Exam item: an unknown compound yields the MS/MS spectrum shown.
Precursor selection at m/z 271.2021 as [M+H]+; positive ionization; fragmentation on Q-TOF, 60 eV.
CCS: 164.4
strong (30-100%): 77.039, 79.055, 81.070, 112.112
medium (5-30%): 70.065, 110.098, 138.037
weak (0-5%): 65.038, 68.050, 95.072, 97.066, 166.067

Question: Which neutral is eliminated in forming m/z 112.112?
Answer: C7H13NO3
Question: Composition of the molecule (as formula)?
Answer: C14H26N2O3
Question: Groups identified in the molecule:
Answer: alcohol; urea
Question: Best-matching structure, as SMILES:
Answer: N(C(=O)N(C)CC1(O)CCCC1)C1CCCOCC1
Question: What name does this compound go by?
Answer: 3-[(1-hydroxycyclopentyl)methyl]-3-methyl-1-(oxepan-4-yl)urea
